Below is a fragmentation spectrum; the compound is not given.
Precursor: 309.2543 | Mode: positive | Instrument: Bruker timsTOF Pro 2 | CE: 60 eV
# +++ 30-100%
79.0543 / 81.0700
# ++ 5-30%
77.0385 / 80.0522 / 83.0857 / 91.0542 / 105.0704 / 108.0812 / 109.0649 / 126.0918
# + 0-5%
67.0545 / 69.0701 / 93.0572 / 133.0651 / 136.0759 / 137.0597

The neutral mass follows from [M+H]+ as 309.2543 - 1.0073 = 308.2470 Da.
Exam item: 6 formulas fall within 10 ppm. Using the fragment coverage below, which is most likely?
C18H32N2O2 +2.1 ppm, 94%
C11H29FN8O +7.1 ppm, 8%
C13H30F2N6 -9.7 ppm, 8%
C18H32N2O2 explains m/z 137.0597 as C8H9O2+, a fragment for which C13H30F2N6 has no subformula.
Note: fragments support C18H32N2O2 best. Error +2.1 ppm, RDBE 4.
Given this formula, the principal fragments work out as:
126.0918 C7H12NO+, loss of C11H21NO
109.0649 C7H9O+, loss of C11H24N2O
108.0812 C7H10N+, loss of C11H23NO2
83.0857 C6H11+, loss of C12H22N2O2
81.0700 C6H9+, loss of C12H24N2O2
79.0543 C6H7+, loss of C12H26N2O2
77.0385 C6H5+, loss of C12H28N2O2
Product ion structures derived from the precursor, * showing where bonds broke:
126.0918 *C1CCC(C(N)=O)CC1
108.0812 *CC1CCCCCN1*
81.0700 *C1CCC(*)CC1
79.0543 *C1CCC(*)CC1
Candidate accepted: CC(C)CC1CCCCCN1C(=O)C1CCC(C(N)=O)CC1, C18H32N2O2.
Heads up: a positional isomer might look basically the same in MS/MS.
